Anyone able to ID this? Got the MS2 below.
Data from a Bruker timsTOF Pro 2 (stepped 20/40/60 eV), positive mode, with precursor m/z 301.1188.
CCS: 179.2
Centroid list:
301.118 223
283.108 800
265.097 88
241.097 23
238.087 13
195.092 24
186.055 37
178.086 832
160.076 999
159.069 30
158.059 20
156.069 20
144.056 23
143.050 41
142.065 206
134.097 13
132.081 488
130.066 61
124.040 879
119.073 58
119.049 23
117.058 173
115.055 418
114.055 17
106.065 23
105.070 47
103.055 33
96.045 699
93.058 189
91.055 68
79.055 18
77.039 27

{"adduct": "[M+H]+", "formula": "C16H16N2O4", "smiles": "c1(NC(=O)Cc2cc(C)on2)ccc(C2CC2C(=O)O)cc1"}
